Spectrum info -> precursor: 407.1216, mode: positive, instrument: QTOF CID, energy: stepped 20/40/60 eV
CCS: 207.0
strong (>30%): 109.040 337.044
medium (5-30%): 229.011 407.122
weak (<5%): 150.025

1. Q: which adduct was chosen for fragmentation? [M+H]+
2. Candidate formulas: C16H16F2N8OS (+1.8 ppm), C17H21ClF6O2 (+2.2 ppm), C18H22N4O3S2 (+2.4 ppm), C18H22F4N2S2 (-4.3 ppm), C11H20F6N2O7 (-7.7 ppm); 200 CHNOPSFCl formulas within 10 ppm
3. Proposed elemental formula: C18H22N4O3S2
4. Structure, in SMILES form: CCC(CC)n1nc(C)cc1C(=O)Nc1nc2ccc(S(C)(=O)=O)cc2s1
